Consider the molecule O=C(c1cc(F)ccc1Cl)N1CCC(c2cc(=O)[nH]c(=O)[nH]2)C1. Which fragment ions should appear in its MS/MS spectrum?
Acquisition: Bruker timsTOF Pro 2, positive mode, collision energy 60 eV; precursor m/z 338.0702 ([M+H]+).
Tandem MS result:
TALL at m/z 128.991,156.989.
MEDIUM at m/z 108.985.
SHORT at m/z 93.014.
Ion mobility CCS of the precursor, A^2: 170.0
